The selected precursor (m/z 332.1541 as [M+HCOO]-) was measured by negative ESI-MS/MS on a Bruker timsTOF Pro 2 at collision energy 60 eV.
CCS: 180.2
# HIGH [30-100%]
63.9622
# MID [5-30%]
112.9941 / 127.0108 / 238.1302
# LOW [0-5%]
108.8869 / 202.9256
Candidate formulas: C14H25NO3S (+1.3 ppm), C9H20F3N5O2 (-3.5 ppm), C11H23F2NO5 (+5.1 ppm), C10H24F2N3O2P (-5.3 ppm), C14H22FNO4 (+9.1 ppm); 12 CHNOPSFCl formulas within 10 ppm. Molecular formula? C14H25NO3S. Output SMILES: CC1(CNC(=O)CC2CS(=O)(=O)C2)CCCCCC1.
